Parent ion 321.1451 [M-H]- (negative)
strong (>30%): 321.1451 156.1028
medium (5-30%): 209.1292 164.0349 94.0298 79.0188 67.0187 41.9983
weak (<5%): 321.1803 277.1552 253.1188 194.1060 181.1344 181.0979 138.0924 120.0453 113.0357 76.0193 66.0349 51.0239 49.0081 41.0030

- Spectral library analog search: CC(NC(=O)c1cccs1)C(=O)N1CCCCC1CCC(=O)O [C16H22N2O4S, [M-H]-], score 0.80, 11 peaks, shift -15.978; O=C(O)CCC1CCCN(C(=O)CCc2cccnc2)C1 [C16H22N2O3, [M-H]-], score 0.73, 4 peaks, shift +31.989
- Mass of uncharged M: 322.1529
- Which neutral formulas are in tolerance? C16H22N2O5 (-1.5 ppm), C12H18F4N6 (-1.6 ppm), C11H22F4N2O4 (+2.5 ppm), C16H25ClF2O2 (+3.9 ppm), C17H26N2S2 (-4.2 ppm); 17 CHNOPSFCl formulas within 5 ppm
- What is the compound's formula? C16H22N2O5
- Give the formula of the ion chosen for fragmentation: C16H21N2O5-
- Major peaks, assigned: 209.1292 C11H17N2O2-, 164.0349 C8H6NO3-, 156.1028 C8H14NO2-, 113.0357 C4H5N2O2-, 94.0298 C5H4NO-, 79.0188 C5H3O-, 67.0187 C4H3O-, 41.9983 CNO-
- Motif-indicating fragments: 41.9983 = cyanate
- Structure, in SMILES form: N(C(=O)c1ccco1)C(C)C(=O)N1CCCC(CCC(=O)O)C1
- Instrument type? Orbitrap ID-X, MSn scans merged into one pseudo-MS2
- Which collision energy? NCE 20/30/40/45/60 merged
